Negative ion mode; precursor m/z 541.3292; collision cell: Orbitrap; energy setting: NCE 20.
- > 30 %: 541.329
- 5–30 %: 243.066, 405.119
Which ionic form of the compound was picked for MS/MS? [M+Cl]-. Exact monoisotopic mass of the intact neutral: 506.3607. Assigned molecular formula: C30H50O6. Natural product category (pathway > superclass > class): Terpenoids / Triterpenoids / Oleanane triterpenoids. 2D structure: CC1(C)CC2C3=CCC4C5(C)CCC(O)C(C)(CO)C5CCC4(C)C3(C)CC(O)C2(CO)C(O)C1O. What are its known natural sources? Gymnema sylvestre, Camellia sasanqua and 4 more.
